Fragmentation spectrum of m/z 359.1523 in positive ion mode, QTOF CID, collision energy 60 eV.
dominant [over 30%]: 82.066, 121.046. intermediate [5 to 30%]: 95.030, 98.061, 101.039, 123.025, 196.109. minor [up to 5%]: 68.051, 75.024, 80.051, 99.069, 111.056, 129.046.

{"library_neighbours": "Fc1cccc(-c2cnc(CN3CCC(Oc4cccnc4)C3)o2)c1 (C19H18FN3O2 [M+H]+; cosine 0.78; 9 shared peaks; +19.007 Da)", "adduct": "[M+H]+", "neutral_mass": "358.1441", "candidate_formulas": "C18H19FN4O3 (+2.5 ppm), C21H18N4O2 (+5.7 ppm), C20H22O6 (+9.5 ppm); 74 CHNOPSFCl formulas within 10 ppm", "formula": "C18H19FN4O3", "rdbe": "11", "smiles": "Cn1cc(OC2CN(Cc3ncc(-c4cccc(F)c4)o3)CC2O)cn1"}
